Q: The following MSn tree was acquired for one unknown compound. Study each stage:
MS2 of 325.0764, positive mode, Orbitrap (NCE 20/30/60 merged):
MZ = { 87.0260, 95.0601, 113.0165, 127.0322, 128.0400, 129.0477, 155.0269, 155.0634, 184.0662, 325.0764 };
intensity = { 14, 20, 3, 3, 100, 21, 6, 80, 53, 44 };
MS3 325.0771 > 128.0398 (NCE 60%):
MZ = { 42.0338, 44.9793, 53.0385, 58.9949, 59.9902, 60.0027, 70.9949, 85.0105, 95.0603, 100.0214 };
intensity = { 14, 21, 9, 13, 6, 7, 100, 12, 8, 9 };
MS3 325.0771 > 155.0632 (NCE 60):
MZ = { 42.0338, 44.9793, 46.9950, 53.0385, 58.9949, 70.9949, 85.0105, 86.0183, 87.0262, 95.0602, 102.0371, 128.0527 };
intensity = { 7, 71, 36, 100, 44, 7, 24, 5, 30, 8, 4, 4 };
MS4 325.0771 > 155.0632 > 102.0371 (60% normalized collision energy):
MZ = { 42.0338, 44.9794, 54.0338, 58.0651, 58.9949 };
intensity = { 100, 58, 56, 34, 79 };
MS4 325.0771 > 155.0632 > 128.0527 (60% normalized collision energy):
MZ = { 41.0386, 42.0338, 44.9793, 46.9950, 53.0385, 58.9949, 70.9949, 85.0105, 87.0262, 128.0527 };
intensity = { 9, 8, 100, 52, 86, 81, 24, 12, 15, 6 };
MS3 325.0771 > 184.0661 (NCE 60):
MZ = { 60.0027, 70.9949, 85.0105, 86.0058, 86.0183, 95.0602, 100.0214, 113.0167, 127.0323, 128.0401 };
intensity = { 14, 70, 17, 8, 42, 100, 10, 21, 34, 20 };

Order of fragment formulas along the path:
C15H18ClN2O2S+ -(C10H10ClO2)-> C5H8N2S+
C15H18ClN2O2S+ -(C8H7ClO2)-> C7H11N2S+ -(C3H3N)-> C4H8NS+
C15H18ClN2O2S+ -(C8H7ClO2)-> C7H11N2S+ -(CHN)-> C6H10NS+
C15H18ClN2O2S+ -(C7H6ClO)-> C8H12N2OS+
adduct: [M+H]+
formula: C15H17ClN2O2S
smiles: c1cc(OC(C)C(=O)Nc2nc(C)c(C)s2)c(C)cc1Cl
